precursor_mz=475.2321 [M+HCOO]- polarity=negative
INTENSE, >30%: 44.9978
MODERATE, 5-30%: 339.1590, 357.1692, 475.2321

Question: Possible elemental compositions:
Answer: C21H36ClFN4S (+1.3 ppm), C19H35FN6S2 (-2.3 ppm), C21H35F5OS (+2.4 ppm), C15H32F2N6O6 (-2.9 ppm), C25H34O6 (-3.8 ppm); 53 CHNOPSFCl formulas within 5 ppm
Question: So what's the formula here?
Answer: C25H34O6
Question: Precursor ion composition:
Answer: C26H35O8-
Question: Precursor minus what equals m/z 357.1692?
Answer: C5H10O3
Question: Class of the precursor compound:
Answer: Steroids and steroid derivatives / Hydroxysteroids
Question: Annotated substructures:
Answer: ketone, alcohol, steroid-type tetracycle
Question: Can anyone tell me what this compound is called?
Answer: budesonide
Question: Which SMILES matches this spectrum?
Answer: CCCC1OC2CC3C4CCC5=CC(=O)C=CC5(C)C4C(O)CC3(C)C2(C(=O)CO)O1
Question: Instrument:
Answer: Orbitrap ID-X
Question: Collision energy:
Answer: NCE 15
